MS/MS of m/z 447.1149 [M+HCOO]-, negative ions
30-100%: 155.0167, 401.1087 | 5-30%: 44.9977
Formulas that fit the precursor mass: C19H19FN4O3S (+1.3 ppm), C10H19F5N4O7 (-1.7 ppm), C17H26Cl2F2O4 (-2.3 ppm), C15H18F3N6O2P (-3.5 ppm), C15H25Cl2F5O2 (+3.8 ppm); 94 CHNOPSFCl formulas within 5 ppm
What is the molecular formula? C19H19FN4O3S
Top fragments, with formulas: 401.1087 C19H18FN4O3S-, 155.0167 C7H7O2S-
SMILES: Cc1ccc(S(=O)(=O)CCC(=O)Nc2ncn(Cc3cccc(F)c3)n2)cc1
Instrument: Orbitrap ID-X
Energy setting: NCE 20
